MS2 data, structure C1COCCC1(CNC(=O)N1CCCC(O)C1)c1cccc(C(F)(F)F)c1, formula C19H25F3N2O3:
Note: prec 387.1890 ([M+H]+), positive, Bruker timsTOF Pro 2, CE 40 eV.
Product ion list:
| m/z (Th) | INTENSITY | ion |
| ---: | ---: | ---: |
| 82.0665 | 2 | C5H8N+ |
| 84.0819 | 100 | C5H10N+ |
| 85.0659 | 8 | C5H9O+ |
| 100.0767 | 2 | C5H10NO+ |
| 102.0925 | 31 | C5H12NO+ |
| 110.0613 | 3 |  |
| 128.0716 | 70 | C6H10NO2+ |
| 159.0425 | 18 | C8H6F3+ |
| 173.0589 | 4 |  |
| 177.0521 | 3 |  |
| 197.0582 | 8 | C11H8F3+ |
| 199.0736 | 8 | C11H10F3+ |
| 213.0888 | 3 | C12H12F3+ |
| 225.0891 | 6 | C13H12F3+ |
| 243.1000 | 5 | C13H14F3O+ |
